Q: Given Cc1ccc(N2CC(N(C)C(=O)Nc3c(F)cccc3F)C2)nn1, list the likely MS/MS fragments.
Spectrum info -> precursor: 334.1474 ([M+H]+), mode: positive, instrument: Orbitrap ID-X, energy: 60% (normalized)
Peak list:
<peaks>
• 44.0493 / 4 "C2H6N+"
• 70.0647 / 8 "C4H8N+"
• 80.0490 / 5 "C5H6N+"
• 93.0443 / 7 "C5H5N2+"
• 95.0599 / 9 "C5H7N2+"
• 107.0600 / 5 "C6H7N2+"
• 109.0756 / 5
• 110.0709 / 7 "C5H8N3+"
• 119.0600 / 8 "C7H7N2+"
• 121.0756 / 10 "C7H9N2+"
• 122.0709 / 10 "C6H8N3+"
• 133.0630 / 4 "C7H7N3+"
• 136.0865 / 20 "C7H10N3+"
• 140.0302 / 15 "C7H4F2N+"
• 148.0865 / 100 "C8H10N3+"
• 179.1289 / 7 "C9H15N4+"
</peaks>
